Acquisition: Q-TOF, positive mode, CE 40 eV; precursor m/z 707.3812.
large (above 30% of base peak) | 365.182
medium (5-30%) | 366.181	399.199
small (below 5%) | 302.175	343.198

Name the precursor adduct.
[2M+Na]+
State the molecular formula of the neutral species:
C20H26N2O3
Formula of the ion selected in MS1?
C40H52N4NaO6+
Tentative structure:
Cc1noc(C)c1C(C)CC(=O)N1CC(C)OCC1c1ccccc1
What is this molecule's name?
3-(3,5-dimethyl-1,2-oxazol-4-yl)-1-(2-methyl-5-phenylmorpholin-4-yl)butan-1-one
